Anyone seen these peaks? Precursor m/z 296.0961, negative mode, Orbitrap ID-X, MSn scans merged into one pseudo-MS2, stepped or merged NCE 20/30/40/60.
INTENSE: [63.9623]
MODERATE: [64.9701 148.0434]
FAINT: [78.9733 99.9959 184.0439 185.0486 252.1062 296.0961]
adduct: [M-H]-
formula: C14H19NO4S
smiles: C=CCC(C)NS(=O)(=O)c1cc(C(=O)O)cc(C)c1C
